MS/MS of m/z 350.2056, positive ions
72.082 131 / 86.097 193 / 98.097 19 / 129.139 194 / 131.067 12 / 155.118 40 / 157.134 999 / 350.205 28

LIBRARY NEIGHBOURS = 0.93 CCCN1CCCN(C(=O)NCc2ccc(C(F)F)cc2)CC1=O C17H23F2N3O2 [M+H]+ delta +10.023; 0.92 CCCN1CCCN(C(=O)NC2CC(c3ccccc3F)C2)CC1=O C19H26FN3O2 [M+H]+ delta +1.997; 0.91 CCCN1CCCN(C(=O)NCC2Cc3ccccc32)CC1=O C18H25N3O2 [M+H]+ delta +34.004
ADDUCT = [M+H]+
FORMULA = C16H26F3N3O2
FRAGMENTS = 157.134 C8H17N2O+; 155.118 C8H15N2O+; 129.139 C7H17N2+; 86.097 C5H12N+; 72.082 C4H10N+
GROUPS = lactam; urea; trifluoromethyl
SMILES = CCCN1CCCN(C(=O)NC2CCCC(C(F)(F)F)C2)CC1=O
INSTRUMENT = Bruker timsTOF Pro 2
COLLISION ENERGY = 20/40/60 eV combined
CCS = 180.2
